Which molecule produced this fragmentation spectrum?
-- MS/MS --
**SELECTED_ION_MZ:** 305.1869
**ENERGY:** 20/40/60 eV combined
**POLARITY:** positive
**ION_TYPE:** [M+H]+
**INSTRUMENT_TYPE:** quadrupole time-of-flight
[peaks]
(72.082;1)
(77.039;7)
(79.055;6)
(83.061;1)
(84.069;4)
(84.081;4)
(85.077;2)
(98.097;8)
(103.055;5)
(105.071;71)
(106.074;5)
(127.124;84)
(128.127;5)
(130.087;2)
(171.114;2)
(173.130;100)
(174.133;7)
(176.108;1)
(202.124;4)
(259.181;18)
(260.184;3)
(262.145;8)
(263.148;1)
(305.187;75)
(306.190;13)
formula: C17H24N2O3
smiles: CCC(C(=O)O)N1CCN(C(=O)Cc2ccc(C)cc2)CC1
name: 2-{4-[2-(4-methylphenyl)acetyl]piperazin-1-yl}butanoic acid
